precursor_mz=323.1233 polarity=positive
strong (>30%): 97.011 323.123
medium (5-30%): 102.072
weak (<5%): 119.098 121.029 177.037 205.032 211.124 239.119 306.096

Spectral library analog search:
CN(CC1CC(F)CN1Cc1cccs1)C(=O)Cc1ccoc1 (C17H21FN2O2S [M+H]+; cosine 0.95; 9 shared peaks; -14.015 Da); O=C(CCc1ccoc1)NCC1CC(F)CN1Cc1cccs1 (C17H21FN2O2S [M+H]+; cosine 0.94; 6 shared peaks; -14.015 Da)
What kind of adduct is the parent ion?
[M+H]+
Formula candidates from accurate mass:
C14H13F3N6 (+2.0 ppm), C16H19FN2O2S (+2.8 ppm), C13H17F3N2O4 (+6.2 ppm), C7H18F3N6O3P (+9.4 ppm); 62 CHNOPSFCl formulas within 10 ppm
Anyone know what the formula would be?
C16H19FN2O2S
What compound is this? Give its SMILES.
O=C(Cc1ccoc1)NCC1CC(F)CN1Cc1cccs1
MS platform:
Bruker timsTOF Pro 2
Collision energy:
20/40/60 eV combined
Collision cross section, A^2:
171.7
